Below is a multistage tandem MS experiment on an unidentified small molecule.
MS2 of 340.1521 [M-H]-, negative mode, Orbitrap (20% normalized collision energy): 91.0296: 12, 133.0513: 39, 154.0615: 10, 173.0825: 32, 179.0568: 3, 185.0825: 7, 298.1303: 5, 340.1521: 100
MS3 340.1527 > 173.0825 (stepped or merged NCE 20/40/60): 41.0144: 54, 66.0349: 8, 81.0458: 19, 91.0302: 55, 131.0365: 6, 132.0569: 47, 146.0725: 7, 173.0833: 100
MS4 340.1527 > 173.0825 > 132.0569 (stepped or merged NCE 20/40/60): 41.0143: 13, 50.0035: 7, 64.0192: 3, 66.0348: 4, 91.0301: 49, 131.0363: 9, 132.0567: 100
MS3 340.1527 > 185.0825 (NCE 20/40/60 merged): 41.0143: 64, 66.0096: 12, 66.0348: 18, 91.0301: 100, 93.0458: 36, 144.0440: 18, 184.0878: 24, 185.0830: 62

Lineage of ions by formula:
C16H18N7O2- -(C7H9N3O2)-> C9H9N4- -(C2H3N)-> C7H6N3-
C16H18N7O2- -(C6H9N3O2)-> C10H9N4-
Q: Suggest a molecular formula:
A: C16H19N7O2
Q: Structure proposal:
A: Cn1c(N2CCC(Nc3ncnn4cccc34)C2)cc(=O)n(C)c1=O
